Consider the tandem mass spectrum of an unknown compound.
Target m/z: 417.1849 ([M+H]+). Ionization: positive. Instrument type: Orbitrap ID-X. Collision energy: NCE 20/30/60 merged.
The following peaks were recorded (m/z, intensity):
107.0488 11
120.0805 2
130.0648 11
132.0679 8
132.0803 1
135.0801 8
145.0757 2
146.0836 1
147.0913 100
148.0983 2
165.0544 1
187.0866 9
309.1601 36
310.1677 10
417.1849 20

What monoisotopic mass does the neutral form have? 416.1770. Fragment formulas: 310.1677 C19H22N2O2+, 309.1601 C19H21N2O2+, 147.0913 C9H11N2+, 130.0648 C9H8N+, 107.0488 C7H7O+. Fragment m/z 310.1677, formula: C19H22N2O2+. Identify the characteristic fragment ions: 107.0488 = hydroxybenzyl. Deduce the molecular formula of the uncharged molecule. C22H28N2O4S. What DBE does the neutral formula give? 10. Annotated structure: CCCS(=O)(=O)N1CCCc2cc(NC(=O)Cc3ccc(OCC)cc3)ccc21.
